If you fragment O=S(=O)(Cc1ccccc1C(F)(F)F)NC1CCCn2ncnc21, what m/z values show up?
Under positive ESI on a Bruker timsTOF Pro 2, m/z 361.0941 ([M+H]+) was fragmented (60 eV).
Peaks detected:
strong (>30%): 109.0458 159.0425
medium (5-30%): 119.0296 122.0724 139.0370
weak (<5%): 83.0295
CCS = 170.8
